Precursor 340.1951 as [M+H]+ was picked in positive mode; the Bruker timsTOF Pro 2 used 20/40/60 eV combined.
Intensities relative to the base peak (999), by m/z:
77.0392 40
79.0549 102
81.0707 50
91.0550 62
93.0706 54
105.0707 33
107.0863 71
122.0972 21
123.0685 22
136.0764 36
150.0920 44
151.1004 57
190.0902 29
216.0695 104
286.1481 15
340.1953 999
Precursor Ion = C18H30NO3S+
Formula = C18H29NO3S
Smiles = O=C(C(C1CCC1)C1CCC1)N1CCCC2(CCS(=O)(=O)C2)C1
